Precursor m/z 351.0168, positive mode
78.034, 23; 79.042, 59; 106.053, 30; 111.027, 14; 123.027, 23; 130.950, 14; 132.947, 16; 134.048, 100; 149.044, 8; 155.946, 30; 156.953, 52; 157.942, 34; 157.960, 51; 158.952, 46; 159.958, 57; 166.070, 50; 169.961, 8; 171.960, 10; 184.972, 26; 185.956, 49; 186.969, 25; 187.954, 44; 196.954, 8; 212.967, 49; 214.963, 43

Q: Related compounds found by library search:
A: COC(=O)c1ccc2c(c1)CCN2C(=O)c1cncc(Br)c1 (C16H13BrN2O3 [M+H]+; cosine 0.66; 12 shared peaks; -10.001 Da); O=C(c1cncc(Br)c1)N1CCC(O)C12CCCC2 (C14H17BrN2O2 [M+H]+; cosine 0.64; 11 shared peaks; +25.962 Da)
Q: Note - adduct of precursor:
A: [M+H]+
Q: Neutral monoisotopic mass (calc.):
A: 350.0088
Q: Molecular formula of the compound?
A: C15H15BrN2OS
Q: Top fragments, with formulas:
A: 156.953 C5H4BrN+; 134.048 C7H6N2O+; 79.042 C5H5N+
Q: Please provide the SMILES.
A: C1(CC)c2ccsc2CCN1C(=O)c1cncc(Br)c1
Q: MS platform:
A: Bruker timsTOF Pro 2
Q: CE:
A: 60 eV
Q: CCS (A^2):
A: 175.8
